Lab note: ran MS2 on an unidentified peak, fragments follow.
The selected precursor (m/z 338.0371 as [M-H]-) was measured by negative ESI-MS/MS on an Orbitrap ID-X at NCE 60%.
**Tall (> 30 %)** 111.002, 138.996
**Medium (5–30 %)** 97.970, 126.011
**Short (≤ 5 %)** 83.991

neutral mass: 339.0444
formula: C14H14ClN3O3S
smiles: CCOC(=O)c1sc(NC(=O)Nc2cccc(Cl)c2)nc1C
